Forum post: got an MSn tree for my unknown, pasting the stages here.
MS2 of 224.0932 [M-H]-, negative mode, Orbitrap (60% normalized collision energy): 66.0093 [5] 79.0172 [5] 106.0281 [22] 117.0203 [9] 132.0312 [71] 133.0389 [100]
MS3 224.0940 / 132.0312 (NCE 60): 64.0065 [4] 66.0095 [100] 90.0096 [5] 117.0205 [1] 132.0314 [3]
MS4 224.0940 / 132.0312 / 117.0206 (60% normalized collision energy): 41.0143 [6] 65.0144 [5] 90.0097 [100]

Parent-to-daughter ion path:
C12H10N5-, minus C7H8 gives C5H2N5-, minus HN gives C5HN4-
{"formula": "C12H11N5", "class": "Imidazopyrimidines / Purines and purine derivatives", "smiles": "c1ccc(CNc2ncnc3nc[nH]c23)cc1", "name": "6-Benzylaminopurine"}
